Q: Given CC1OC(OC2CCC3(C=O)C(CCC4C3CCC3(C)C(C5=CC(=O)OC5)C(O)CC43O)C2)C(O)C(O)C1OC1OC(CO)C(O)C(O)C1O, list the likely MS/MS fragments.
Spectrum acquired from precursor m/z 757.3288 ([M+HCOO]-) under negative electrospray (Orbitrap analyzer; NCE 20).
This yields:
Major (>30%):
711.322 [C35H51O15-] 693.311 [C35H49O14-] 675.300 [C35H47O13-]
Moderate (5-30%):
99.045 [C5H7O2-]
